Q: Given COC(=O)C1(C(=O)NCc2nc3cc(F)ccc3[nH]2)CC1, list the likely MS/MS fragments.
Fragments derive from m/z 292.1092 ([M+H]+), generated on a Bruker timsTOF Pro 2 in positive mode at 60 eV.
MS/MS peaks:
149.052 100
122.041 43
95.030 26
95.013 13
75.023 4
